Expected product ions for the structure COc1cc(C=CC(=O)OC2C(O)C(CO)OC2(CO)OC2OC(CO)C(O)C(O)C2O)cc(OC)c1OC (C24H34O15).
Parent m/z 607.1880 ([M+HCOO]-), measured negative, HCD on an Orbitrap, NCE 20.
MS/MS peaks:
**BIG PEAKS (>30%)** 237.0758 [C12H13O5-] 323.0974 [C12H19O10-]
**MID-SIZE PEAKS (5-30%)** 561.1822 [C24H33O15-]
**SMALL PEAKS (<5%)** 83.0132 [C4H3O2-] 87.0081 [C3H3O3-] 89.0238 [C3H5O3-] 113.0238 [C5H5O3-] 143.0342 [C6H7O4-] 161.0447 [C6H9O5-] 179.0552 [C6H11O6-] 279.0862 [C14H15O6-]
